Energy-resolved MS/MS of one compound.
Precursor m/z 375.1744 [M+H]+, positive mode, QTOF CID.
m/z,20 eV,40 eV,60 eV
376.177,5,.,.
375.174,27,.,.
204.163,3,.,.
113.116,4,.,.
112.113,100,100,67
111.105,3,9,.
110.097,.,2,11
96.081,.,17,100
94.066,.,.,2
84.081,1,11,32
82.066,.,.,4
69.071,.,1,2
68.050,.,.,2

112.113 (C7H14N+) rules the low-energy spectrum, and 96.081 (C6H10N+) rules the high-energy one.
1. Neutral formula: C20H26N2O3S
2. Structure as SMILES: c1cccc(N(C2CCN(CC)CC2)S(=O)(=O)c2ccccc2OC)c1
3. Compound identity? N-(1-ethylpiperidin-4-yl)-2-methoxy-N-phenylbenzene-1-sulfonamide
